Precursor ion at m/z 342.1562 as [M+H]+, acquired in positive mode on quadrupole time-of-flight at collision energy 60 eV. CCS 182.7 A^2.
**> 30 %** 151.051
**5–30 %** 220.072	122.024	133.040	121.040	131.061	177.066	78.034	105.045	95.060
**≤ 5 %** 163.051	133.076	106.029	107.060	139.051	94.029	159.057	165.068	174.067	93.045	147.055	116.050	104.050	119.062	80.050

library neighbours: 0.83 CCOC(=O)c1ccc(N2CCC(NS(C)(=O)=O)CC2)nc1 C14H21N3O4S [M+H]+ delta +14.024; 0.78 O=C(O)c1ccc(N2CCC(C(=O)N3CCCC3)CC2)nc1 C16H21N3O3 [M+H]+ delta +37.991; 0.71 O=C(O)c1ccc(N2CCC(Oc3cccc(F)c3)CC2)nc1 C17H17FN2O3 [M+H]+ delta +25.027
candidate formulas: C17H19N5O3 (+0.4 ppm), C17H22ClF2N3 (+5.5 ppm), C15H18F3N5O (+7.6 ppm); 43 CHNOPSFCl formulas within 10 ppm
formula: C17H19N5O3
fragments: 220.072 C10H10N3O3+, 151.051 C7H7N2O2+, 133.040 C7H5N2O+, 122.024 C6H4NO2+, 121.040 C6H5N2O+
rdbe: 11
smiles: CCOC(=O)c1ccc(N2CC(NC(=O)Nc3cccnc3)C2)nc1
